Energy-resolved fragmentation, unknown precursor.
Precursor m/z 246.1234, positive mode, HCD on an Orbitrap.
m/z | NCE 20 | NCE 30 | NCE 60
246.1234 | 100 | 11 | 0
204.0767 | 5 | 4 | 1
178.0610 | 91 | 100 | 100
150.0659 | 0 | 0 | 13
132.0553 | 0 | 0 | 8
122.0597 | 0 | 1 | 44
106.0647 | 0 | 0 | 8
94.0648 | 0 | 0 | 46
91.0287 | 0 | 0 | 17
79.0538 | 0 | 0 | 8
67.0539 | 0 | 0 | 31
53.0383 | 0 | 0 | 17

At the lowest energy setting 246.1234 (C13H16N3O2+) is the base peak; at the highest, 178.0610 (C8H8N3O2+) is.
1. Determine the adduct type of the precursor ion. [M+H]+
2. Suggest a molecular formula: C13H15N3O2
3. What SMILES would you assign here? Cc1cc(C(=O)O)c2cnn(C3CCCC3)c2n1
